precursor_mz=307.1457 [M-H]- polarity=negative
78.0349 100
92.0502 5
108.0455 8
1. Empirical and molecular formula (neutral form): C19H20N2O2
2. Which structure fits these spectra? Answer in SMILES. O=C(NC1CCOC1c1cccnc1)c1ccc2c(c1)CCC2
3. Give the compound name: N-[(2R,3S)-2-(pyridin-3-yl)oxolan-3-yl]-2,3-dihydro-1H-indene-5-carboxamide
4. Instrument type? Bruker timsTOF Pro 2
5. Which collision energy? 60 eV
6. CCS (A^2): 181.8
